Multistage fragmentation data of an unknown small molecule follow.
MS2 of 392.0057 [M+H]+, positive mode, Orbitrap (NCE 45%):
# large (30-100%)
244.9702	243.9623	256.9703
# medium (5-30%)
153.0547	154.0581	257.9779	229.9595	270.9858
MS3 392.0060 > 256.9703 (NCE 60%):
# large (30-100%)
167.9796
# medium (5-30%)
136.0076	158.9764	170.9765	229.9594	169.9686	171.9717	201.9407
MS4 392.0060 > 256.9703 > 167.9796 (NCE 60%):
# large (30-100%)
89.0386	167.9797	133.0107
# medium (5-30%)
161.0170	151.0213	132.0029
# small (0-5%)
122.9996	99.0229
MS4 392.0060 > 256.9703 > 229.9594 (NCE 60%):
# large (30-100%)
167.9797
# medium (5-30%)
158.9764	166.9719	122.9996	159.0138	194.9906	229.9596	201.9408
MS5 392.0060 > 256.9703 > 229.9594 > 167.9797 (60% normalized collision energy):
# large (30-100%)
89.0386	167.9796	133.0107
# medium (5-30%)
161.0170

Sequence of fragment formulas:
C14H16Cl2N3O2S2+ -(C4H9NO2S)-> C10H7Cl2N2S+ -(CHN)-> C9H6Cl2NS+
1. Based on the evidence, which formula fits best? C14H15Cl2N3O2S2
2. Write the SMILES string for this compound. CS(=O)(=O)N1CCN(c2nc(-c3ccc(Cl)cc3Cl)cs2)CC1
3. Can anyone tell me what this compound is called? 1-[4-(2,4-dichlorophenyl)-1,3-thiazol-2-yl]-4-(methylsulfonyl)piperazine
